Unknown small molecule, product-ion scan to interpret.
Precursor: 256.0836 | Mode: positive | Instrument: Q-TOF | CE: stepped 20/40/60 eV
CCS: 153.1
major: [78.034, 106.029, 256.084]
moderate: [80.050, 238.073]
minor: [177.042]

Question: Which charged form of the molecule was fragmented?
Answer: [M+H]+
Question: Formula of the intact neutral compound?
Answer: C12H9N5O2
Question: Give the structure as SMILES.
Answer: O=C(Nc1nnc(-c2ccco2)[nH]1)c1ccccn1
